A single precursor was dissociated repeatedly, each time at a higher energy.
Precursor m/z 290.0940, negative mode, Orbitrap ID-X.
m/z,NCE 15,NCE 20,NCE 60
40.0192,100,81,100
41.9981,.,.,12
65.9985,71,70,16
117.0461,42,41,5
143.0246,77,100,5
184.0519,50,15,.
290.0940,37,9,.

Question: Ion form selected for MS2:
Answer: [M-H]-
Question: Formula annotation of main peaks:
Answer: 184.0519 C10H6N3O-, 143.0246 C8H3N2O-, 117.0461 C7H5N2-, 65.9985 C3NO-, 41.9981 CNO-, 40.0192 C2H2N-
Question: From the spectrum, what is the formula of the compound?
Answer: C17H13N3O2
Question: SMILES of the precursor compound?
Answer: N#Cc1cccc(NC(=O)C2=NOC(c3ccccc3)C2)c1
